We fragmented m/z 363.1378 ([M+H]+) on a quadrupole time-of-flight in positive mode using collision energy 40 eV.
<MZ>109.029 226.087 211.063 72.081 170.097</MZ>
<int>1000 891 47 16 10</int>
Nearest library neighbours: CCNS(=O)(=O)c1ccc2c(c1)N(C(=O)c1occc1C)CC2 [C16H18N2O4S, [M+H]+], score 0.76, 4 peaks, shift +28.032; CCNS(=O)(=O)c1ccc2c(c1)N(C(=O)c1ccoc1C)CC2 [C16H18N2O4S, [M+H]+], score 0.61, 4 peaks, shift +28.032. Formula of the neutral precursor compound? C18H22N2O4S. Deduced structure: CCN(CC)S(=O)(=O)c1ccc2c(c1)CCN2C(=O)c1occc1C.
